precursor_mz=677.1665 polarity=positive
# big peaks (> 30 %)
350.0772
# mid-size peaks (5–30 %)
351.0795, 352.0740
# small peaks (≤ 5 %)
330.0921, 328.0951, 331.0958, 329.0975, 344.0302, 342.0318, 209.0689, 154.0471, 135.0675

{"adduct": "[2M+Na]+", "formula": "C15H18ClNO5", "smiles": "Cc1ccc(Cl)c(OC(C)C(=O)N2CCOC(C(=O)O)C2)c1", "instrument": "Bruker timsTOF Pro 2", "collision_energy": "40 eV", "ccs": "227.9"}
